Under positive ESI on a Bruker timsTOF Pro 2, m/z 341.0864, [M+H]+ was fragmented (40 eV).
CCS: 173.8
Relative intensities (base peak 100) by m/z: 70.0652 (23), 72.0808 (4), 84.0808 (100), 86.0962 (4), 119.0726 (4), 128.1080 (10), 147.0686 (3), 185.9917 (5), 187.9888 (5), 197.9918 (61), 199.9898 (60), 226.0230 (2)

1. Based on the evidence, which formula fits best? C15H21BrN2O2
2. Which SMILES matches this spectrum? Cc1cc(Br)ccc1NC(=O)CN(CCCO)C1CC1
